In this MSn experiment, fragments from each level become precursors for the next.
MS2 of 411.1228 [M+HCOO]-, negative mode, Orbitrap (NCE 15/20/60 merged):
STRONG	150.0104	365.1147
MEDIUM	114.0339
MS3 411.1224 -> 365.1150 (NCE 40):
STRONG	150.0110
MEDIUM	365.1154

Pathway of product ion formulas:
C21H20ClN4O3- -(CH2O2)-> C20H18ClN4O-
{"formula": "C20H19ClN4O", "smiles": "CCCn1cnc2cc(CNC(=O)c3cc4cc(Cl)ccc4[nH]3)ccc21", "name": "5-CHLORO-N-[(1-PROPYL-1H-1,3-BENZODIAZOL-5-YL)METHYL]-1H-INDOLE-2-CARBOXAMIDE"}
